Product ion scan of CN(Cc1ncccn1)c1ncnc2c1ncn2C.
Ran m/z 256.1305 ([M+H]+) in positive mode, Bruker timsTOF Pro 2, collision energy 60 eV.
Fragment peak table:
79.0293 38 <C4H3N2+> | 80.0370 40 <C4H4N2+> | 81.0446 29 <C4H5N2+> | 92.0246 4 | 93.0448 6 <C5H5N2+> | 94.0399 4 | 106.0402 79 <C5H4N3+> | 107.0479 84 <C5H5N3+> | 108.0559 55 <C5H6N3+> | 120.0568 8 <C6H6N3+> | 122.0725 5 <C6H8N3+> | 132.0566 7 | 133.0516 100 <C6H5N4+> | 135.0671 86 <C6H7N4+> | 148.0616 4 <C6H6N5+> | 148.0740 9 | 149.0823 27 | 162.0781 14 <C7H8N5+> | 176.0936 17 <C8H10N5+>
CCS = 151.0
